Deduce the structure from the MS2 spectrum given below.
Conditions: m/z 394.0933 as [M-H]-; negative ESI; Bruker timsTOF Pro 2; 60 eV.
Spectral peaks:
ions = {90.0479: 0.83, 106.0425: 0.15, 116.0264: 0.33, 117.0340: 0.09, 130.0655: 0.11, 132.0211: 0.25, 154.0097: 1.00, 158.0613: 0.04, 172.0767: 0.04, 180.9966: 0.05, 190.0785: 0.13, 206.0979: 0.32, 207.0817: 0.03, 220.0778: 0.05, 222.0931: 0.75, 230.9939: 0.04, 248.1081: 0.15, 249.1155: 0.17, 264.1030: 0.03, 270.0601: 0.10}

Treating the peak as [M-H]- leaves a neutral of 394.0933 + 1.0073 = 395.1006 Da.
The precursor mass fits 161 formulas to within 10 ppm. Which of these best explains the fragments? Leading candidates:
C19H19F2NO4S +0.7 ppm, 100%
C18H17F3N3O2P -1.2 ppm, 100%
C19H17ClF3N3O -1.6 ppm, 100%
C15H18FN7OS2 +1.9 ppm, 100%
In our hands C19H19F2NO4S and C18H17F3N3O2P covered the product ions equally; we went with C19H19F2NO4S (+0.7 ppm, RDBE 10).
Formulas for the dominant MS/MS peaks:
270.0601 C12H13FNO3S-, loss of C7H5FO
248.1081 C17H14NO-, loss of C2H4F2O3S
206.0979 C15H12N-, loss of C4H6F2O4S
130.0655 C9H8N-, loss of C10H10F2O4S
117.0340 C8H5O-, loss of C11H13F2NO3S
116.0264 C8H4O-, loss of C11H14F2NO3S
90.0479 C7H6-, loss of C12H12F2NO4S
Candidate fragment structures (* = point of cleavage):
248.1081 *c1ccc(CC(=O)N2CCc3ccccc3C2*)cc1
130.0655 *C1c2ccccc2CCN1*
117.0340 *C(=O)Cc1ccc(*)cc1
116.0264 *C(=O)Cc1ccc(*)cc1
The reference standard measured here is 2-(4-difluoromethanesulfonylphenyl)-1-[1-(hydroxymethyl)-1,2,3,4-tetrahydroisoquinolin-2-yl]ethan-1-one, C19H19F2NO4S, O=S(=O)(c1ccc(CC(=O)N2CCc3ccccc3C2CO)cc1)C(F)F.
FYI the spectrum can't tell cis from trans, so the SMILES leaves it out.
